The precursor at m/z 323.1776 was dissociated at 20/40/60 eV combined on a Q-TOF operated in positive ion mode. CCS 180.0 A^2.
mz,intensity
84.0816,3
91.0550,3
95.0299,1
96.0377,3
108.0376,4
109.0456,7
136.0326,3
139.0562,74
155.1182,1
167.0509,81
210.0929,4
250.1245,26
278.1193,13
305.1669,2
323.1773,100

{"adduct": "[M+H]+", "neutral_mass": "322.1693", "formula": "C17H23FN2O3", "fragments": "250.1245 C14H17FNO2+, 167.0509 C9H8FO2+, 139.0562 C8H8FO+", "rdbe": "7", "smiles": "CCNC(=O)C1CCCN(Cc2ccc(C(=O)OC)cc2F)C1"}
